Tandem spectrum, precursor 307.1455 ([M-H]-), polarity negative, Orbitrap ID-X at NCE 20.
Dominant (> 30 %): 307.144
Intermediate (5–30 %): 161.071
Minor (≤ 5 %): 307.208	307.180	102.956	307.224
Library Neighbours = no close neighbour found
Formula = C19H20N2O2
Smiles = c1cc2c(cc1NC(=O)CCCc1ccccc1)CCC(=O)N2
